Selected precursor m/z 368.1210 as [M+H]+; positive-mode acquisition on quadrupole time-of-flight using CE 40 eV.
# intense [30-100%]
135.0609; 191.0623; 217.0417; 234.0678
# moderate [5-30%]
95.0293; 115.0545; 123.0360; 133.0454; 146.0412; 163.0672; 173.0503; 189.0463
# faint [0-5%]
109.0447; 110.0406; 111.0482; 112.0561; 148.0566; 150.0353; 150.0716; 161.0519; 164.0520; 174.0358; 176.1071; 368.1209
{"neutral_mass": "367.1132", "precursor_ion": "C20H16F2N3O2+", "fragments": "234.0678 C11H9FN3O2+, 217.0417 C11H6FN2O2+, 189.0463 C10H6FN2O+, 135.0609 C9H8F+, 95.0293 C6H4F+", "diagnostic_ions": "109.0447 = fluorobenzyl", "formula": "C20H15F2N3O2", "rdbe": "14", "groups": "amide, benzene ring, aryl fluoride", "smiles": "O=C(NC1CCc2cc(F)ccc21)c1ccc(=O)n(-c2ccc(F)cc2)n1"}
